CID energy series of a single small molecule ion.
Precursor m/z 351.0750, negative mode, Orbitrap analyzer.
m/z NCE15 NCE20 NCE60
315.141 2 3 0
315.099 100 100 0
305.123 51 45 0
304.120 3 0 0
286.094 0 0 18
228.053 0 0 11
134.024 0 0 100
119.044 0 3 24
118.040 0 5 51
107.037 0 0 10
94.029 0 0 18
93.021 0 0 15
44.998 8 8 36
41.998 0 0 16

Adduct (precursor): [M+Cl]-
Fragment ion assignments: 315.099 C16H15N2O5-, 286.094 C15H14N2O4-, 94.029 C5H4NO-, 44.998 CHO2-, 41.998 CNO-
Give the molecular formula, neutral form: C16H16N2O5
What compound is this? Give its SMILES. COCCOc1cc(C(=O)Nc2ccc3c(c2)OCO3)ccn1
